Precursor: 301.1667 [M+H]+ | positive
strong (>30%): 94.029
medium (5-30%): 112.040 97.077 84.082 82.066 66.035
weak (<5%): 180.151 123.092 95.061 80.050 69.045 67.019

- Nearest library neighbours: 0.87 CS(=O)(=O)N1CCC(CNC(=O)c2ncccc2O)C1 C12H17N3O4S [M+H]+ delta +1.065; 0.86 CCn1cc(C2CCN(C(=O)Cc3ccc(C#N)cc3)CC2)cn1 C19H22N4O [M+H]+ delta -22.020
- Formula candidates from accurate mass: C16H20N4O2 (+2.7 ppm), C13H24ClF3N2 (+4.7 ppm), C9H17FN10O (+7.8 ppm), C13H24N4O2S (-8.6 ppm); 25 CHNOPSFCl formulas within 10 ppm
- Give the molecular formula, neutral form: C16H20N4O2
- Which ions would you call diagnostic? 84.082 = tetrahydropyridinium (piperidine type)
- Structure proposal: CCn1cc(C2CCN(C(=O)c3ncccc3O)CC2)cn1
- Which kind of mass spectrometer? Bruker timsTOF Pro 2
- CE: 60 eV
- CCS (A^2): 167.4
